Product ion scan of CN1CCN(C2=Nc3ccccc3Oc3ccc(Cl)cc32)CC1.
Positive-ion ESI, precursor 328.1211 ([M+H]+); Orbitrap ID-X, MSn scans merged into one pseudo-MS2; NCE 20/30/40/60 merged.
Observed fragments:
<peaks>
42.0339|2 [C2H4N+]
84.0807|12 [C5H10N+]
118.0651|3
138.0464|4 [C11H6+]
164.0494|12 [C12H6N+]
193.0521|45 [C10H10ClN2+]
200.0261|7 [C12H7ClN+]
228.0210|8 [C13H7ClNO+]
235.0865|4 [C15H11N2O+]
271.0631|100 [C15H12ClN2O+]
297.0788|9 [C17H14ClN2O+]
328.1213|26 [C18H19ClN3O+]
</peaks>
